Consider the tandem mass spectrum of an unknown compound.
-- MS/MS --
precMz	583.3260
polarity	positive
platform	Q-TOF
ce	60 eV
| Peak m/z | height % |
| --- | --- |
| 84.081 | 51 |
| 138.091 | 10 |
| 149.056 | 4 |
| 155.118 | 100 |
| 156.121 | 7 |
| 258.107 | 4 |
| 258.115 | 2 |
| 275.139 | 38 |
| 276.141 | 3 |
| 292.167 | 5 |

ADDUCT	[2M+H]+
FORMULA	C15H21N3O3
SMILES	NC(=O)c1ccc(OCCC(=O)N2CCCC(N)C2)cc1
